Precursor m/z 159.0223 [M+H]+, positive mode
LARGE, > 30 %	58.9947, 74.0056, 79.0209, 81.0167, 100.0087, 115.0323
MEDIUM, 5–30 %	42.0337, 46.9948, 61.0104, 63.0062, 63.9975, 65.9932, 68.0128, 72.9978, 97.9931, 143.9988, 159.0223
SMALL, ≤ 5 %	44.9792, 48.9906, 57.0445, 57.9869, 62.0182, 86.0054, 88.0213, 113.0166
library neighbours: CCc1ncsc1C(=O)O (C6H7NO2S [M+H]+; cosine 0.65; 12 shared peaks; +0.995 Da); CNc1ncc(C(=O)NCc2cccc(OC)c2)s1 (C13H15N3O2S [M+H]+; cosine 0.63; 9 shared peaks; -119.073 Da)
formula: C5H6N2O2S
fragments: 143.9988 C4H4N2O2S+; 115.0323 C4H7N2S+; 113.0166 C4H5N2S+; 100.0087 C3H4N2S+; 97.9931 C3H2N2S+; 86.0054 C3H4NS+
smiles: CNc1ncc(C(=O)O)s1
instrument: Orbitrap ID-X
collision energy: NCE 45%
